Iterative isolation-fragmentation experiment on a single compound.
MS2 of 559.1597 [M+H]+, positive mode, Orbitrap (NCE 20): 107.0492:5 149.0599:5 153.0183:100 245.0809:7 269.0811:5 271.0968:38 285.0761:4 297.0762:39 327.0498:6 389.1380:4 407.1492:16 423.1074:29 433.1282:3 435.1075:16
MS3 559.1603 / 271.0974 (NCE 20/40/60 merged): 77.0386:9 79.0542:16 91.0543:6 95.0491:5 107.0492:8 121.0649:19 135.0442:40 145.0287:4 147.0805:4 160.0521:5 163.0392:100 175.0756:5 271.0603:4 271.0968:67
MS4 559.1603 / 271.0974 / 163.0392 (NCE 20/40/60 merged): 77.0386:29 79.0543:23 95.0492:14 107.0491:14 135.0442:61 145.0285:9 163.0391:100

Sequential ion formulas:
C31H27O10+, minus C15H12O6 gives C16H15O4+, minus C7H8O gives C9H7O3+
1. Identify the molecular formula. C31H26O10
2. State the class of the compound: Phenylpropanoids and polyketides > Isoflavonoids > Pyranoisoflavonoids
3. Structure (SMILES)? COc1ccc(C2Oc3cc(O)cc(O)c3C(=O)C2c2c(O)cc3c(c2O)CC(O)C(c2ccc(O)cc2)O3)cc1
